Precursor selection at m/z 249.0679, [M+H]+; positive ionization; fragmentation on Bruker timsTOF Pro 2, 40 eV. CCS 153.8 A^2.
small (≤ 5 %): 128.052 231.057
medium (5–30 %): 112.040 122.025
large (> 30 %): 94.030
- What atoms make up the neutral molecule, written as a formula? C12H9FN2O3
- Assigned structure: O=C(Nc1cccc(O)c1F)c1ncccc1O
- Compound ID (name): N-(2-fluoro-3-hydroxyphenyl)-3-hydroxypyridine-2-carboxamide
